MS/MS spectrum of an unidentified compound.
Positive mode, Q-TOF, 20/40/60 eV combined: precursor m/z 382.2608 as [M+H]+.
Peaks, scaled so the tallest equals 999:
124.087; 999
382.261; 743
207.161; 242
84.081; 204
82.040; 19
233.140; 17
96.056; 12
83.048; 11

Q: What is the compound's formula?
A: C22H31N5O
Q: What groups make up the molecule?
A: urea, benzene ring, piperidine
Q: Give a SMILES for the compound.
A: Cc1ccc(CCNC(=O)N2CCCCC2c2nnc3n2CCCC3)c(C)c1
